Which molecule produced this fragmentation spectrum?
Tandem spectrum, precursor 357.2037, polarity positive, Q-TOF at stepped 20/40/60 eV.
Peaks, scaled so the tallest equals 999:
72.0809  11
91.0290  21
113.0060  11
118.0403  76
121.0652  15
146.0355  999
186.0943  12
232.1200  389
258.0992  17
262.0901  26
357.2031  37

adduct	[M+H]+
formula	C18H24N6O2
rdbe	10
groups	amide; urea; piperazine; pyrazole; pyrimidine
name	N-cyclohexyl-4-{pyrazolo[1,5-a]pyrimidine-3-carbonyl}piperazine-1-carboxamide
smiles	O=C(NC1CCCCC1)N1CCN(C(=O)c2cnn3cccnc23)CC1
